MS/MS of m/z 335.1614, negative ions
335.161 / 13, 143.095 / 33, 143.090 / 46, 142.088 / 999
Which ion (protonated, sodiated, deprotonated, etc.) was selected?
[M-H]-
Candidate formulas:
C17H24N2O5 (+0.5 ppm), C18H25FN2OS (+4.5 ppm), C15H29FN2OS2 (-5.5 ppm), C17H24F4O2 (-7.6 ppm), C16H25N4O2P (-8.4 ppm); 41 CHNOPSFCl formulas within 10 ppm
Best-fit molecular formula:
C17H24N2O5
Q: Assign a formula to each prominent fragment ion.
142.088 C7H12NO2-
Product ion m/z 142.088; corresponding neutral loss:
C10H11NO3
Which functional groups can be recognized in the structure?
carboxylic acid, methoxy, urea, benzene ring, piperidine
Please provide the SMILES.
COc1ccc(OCCNC(=O)N2CCC(C)(C(=O)O)CC2)cc1
MS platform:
Bruker timsTOF Pro 2
Collision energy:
stepped 20/40/60 eV
Collision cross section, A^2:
176.5
